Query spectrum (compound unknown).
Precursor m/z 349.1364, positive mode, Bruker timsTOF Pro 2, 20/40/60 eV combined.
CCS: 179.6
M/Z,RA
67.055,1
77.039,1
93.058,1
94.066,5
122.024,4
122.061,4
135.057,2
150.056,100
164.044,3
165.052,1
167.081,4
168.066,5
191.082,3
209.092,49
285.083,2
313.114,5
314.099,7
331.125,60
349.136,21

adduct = [M+H]+
neutral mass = 348.1285
precursor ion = C18H19F2N2O3+
fragments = 331.125 C18H17F2N2O2+, 314.099 C18H14F2NO2+, 313.114 C18H15F2N2O+, 209.092 C10H13N2O3+, 167.081 C8H11N2O2+
neutral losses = H2O (water) to 331.125; H4O2 (two waters) to 313.114
formula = C18H18F2N2O3
name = 1-(2-cyclobutyl-1,3-oxazole-4-carbonyl)-5-(2,5-difluorophenyl)pyrrolidin-3-ol
smiles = O=C(c1coc(C2CCC2)n1)N1CC(O)CC1c1cc(F)ccc1F
